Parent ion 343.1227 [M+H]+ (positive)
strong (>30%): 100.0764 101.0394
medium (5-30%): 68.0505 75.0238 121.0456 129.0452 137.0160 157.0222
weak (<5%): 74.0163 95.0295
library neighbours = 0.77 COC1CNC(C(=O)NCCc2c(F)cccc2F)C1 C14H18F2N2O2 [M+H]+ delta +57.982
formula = C16H20ClFN2O3
precursor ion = C16H21ClFN2O3+
fragments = 157.0222 C8H7ClF+, 121.0456 C8H6F+, 100.0764 C5H10NO+, 68.0505 C4H6N+
name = (2R,4S)-1-acetyl-N-[(1S)-1-(2-chloro-4-fluorophenyl)ethyl]-4-methoxypyrrolidine-2-carboxamide
smiles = COC1CC(C(=O)NC(C)c2ccc(F)cc2Cl)N(C(C)=O)C1
instrument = Bruker timsTOF Pro 2
collision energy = 60 eV
ccs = 176.9
